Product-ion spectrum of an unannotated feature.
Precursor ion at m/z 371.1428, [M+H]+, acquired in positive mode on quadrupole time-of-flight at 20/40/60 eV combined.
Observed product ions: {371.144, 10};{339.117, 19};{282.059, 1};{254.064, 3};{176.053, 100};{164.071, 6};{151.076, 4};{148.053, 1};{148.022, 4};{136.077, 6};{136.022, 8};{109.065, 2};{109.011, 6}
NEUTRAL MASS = 370.1351
NEUTRAL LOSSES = CH4O (methanol) to 339.117
FORMULA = C20H22N2O3S
RDBE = 11
GROUPS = amide; methoxy; benzene ring; thiazole
SMILES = COc1cccc(C(OC)C(=O)NC(C)(C)c2nc3ccccc3s2)c1
